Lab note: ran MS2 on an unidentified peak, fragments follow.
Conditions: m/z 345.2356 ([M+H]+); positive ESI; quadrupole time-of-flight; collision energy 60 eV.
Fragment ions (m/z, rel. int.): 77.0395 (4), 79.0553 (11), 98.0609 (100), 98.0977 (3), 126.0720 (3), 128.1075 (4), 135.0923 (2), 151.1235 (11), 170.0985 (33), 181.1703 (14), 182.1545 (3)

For [M+H]+ the neutral molecule weighs 345.2356 - 1.0073 = 344.2283.
Neutral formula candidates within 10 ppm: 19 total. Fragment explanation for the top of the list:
C18H30F2N2O2 +2.3 ppm, 100%
C18H33FN2OS -4.2 ppm, 100%
C21H29FN2O +5.6 ppm, 100%
Coverage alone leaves C18H30F2N2O2 and C21H29FN2O tied. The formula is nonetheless C18H30F2N2O2 (+2.3 ppm, RDBE 4).
Breaking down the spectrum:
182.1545 C11H20NO+, loss of C7H11F2NO
181.1703 C11H21N2+, loss of C7H10F2O2
151.1235 C9H15N2+, loss of C9H16F2O2
128.1075 C7H14NO+, loss of C11H17F2NO
98.0609 C5H8NO+, loss of C13H23F2NO
Rough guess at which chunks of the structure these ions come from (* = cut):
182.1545 *CCN(CC(*)(C)C)C(=O)C(C)(C)C
98.0609 *N(*)C(=O)C(C)(C)C
Everything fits CC(C)(C)C(=O)N1CCN(C(=O)C2CCC(F)(F)CC2)C(C)(C)C1, a C18H30F2N2O2 molecule.
